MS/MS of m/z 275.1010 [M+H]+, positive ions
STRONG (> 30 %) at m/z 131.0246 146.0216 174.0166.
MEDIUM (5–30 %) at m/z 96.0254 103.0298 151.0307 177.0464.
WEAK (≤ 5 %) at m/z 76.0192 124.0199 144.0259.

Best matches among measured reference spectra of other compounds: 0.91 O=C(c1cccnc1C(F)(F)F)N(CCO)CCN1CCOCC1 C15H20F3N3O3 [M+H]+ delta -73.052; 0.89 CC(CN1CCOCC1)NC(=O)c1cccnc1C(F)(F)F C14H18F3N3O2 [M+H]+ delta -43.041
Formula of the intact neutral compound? C12H13F3N2O2
Assign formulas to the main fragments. 177.0464 C9H6FN2O+; 174.0166 C7H3F3NO+; 151.0307 C7H4FN2O+; 146.0216 C6H3F3N+
Determine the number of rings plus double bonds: 6
Propose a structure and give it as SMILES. CC1COCCN1C(=O)c1cccnc1C(F)(F)F
Substance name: 3-methyl-4-[2-(trifluoromethyl)pyridine-3-carbonyl]morpholine
Which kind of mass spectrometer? Bruker timsTOF Pro 2
Which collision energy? 40 eV
Collision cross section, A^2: 151.6
